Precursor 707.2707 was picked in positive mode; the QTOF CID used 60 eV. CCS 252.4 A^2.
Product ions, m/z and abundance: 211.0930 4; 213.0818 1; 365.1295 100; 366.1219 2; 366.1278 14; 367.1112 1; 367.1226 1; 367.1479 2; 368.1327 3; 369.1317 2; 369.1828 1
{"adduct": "[2M+Na]+", "formula": "C19H22N2O2S", "rdbe": "10"}
